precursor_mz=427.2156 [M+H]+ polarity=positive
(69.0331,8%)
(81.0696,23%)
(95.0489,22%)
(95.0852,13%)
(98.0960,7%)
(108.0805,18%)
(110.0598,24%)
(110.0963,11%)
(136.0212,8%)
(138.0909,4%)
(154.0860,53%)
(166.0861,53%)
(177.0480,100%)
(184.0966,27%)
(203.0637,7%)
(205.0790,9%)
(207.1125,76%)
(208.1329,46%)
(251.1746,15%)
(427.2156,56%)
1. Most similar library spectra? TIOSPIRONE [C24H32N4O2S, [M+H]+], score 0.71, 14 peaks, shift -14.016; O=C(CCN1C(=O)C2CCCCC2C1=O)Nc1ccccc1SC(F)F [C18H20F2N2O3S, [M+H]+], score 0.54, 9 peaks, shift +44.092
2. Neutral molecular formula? C23H30N4O2S
3. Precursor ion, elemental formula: C23H31N4O2S+
4. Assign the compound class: Diazinanes / Piperazines
5. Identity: Perospirone
6. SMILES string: O=C1C2CCCCC2C(=O)N1CCCCN1CCN(c2nsc3ccccc23)CC1
7. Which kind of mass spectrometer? Orbitrap ID-X
8. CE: NCE 20/45/60 merged
